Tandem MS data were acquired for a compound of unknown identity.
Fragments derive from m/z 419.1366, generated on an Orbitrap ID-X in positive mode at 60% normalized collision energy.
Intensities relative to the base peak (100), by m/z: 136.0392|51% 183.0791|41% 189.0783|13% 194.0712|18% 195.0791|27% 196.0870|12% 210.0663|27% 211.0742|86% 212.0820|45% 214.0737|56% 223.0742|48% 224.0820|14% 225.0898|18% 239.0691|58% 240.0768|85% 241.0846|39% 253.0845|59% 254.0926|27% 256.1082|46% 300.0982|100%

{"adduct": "[M+H]+", "formula": "C22H18N4O5", "smiles": "COc1ccc(-c2ccnc3cc(C(=O)Nc4ccc5c(c4)OCO5)nn23)cc1OC", "name": "N-(2H-1,3-BENZODIOXOL-5-YL)-7-(3,4-DIMETHOXYPHENYL)PYRAZOLO[1,5-A]PYRIMIDINE-2-CARBOXAMIDE"}
